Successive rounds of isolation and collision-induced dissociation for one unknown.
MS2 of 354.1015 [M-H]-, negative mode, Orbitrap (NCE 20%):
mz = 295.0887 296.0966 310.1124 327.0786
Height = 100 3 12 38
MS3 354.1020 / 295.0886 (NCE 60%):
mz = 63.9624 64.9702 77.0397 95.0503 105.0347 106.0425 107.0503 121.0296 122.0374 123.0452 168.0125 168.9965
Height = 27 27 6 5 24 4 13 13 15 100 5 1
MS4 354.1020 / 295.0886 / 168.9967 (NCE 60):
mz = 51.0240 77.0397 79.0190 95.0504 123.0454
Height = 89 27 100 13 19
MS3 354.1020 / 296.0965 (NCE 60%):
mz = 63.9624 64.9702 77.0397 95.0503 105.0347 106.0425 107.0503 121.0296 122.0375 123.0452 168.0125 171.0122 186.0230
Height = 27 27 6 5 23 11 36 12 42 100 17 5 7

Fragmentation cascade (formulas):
C16H20NO6S-, minus C2H3O2 gives C14H17NO4S-, minus C7H12NO gives C7H5O3S-
C16H20NO6S-, minus C2H2O2 gives C14H18NO4S-
Elemental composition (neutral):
C16H21NO6S
Which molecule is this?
2-(4-methoxy-3-{1-oxa-7-azaspiro[3.5]nonane-7-sulfonyl}phenyl)acetic acid
Identify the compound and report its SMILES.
COc1ccc(CC(=O)O)cc1S(=O)(=O)N1CCC2(CCO2)CC1
